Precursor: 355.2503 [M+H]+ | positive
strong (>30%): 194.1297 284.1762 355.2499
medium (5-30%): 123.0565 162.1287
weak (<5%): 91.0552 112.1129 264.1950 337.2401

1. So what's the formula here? C21H30N4O
2. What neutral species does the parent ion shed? H2O (water) to 337.2401
3. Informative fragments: 91.0552 = benzyl/tropylium
4. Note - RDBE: 9
5. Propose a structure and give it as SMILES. CCn1cnc(C(=O)N2CC(C)(C)N(Cc3ccccc3)CC2(C)C)c1
6. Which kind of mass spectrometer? Bruker timsTOF Pro 2
7. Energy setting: 20 eV
8. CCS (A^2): 188.5
